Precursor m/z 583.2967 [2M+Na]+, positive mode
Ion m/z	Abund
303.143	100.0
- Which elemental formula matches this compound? C13H20N4O3
- Formula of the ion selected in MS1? C26H40N8NaO6+
- Assign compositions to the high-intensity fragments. 303.143 C13H20N4NaO3+
- Which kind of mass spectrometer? Bruker timsTOF Pro 2
- Collision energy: stepped 20/40/60 eV
- CCS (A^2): 230.9
